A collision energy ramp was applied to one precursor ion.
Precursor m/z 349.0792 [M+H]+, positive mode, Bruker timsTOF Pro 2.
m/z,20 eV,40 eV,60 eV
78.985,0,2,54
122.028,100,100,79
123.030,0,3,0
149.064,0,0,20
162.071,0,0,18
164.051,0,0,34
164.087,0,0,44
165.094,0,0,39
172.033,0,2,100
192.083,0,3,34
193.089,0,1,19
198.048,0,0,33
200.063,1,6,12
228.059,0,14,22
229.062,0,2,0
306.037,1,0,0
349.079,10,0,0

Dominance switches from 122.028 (C3H8NO2S+) to 172.033 (C8H8ClFN+) across the collision energy range.
formula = C14H18ClFN2O3S
name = N-[2-(8-chloro-6-fluoro-5-methyl-1,2,3,4-tetrahydroquinolin-1-yl)-2-oxoethyl]-N-methylmethanesulfonamide
smiles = Cc1c(F)cc(Cl)c2c1CCCN2C(=O)CN(C)S(C)(=O)=O
